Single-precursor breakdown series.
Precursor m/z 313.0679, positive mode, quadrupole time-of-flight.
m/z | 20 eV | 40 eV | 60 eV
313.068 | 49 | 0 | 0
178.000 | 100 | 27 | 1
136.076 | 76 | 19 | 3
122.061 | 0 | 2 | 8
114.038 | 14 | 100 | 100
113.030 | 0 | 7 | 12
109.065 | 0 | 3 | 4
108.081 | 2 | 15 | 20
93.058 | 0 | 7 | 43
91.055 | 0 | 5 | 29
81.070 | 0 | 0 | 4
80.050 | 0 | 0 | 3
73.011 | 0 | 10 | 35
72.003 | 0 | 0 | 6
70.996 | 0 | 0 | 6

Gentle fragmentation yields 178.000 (C5H8NO2S2+) as the main ion, while stronger fragmentation makes 114.038 (C5H8NS+) the main ion.
Q: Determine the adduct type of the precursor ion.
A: [M+H]+
Q: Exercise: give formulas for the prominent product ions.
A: 178.000 C5H8NO2S2+; 136.076 C8H10NO+; 114.038 C5H8NS+; 113.030 C5H7NS+; 108.081 C7H10N+; 93.058 C6H7N+; 91.055 C7H7+
Q: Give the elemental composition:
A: C13H16N2O3S2
Q: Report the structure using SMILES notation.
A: CCc1ccc(O)c(NS(=O)(=O)c2sc(C)nc2C)c1
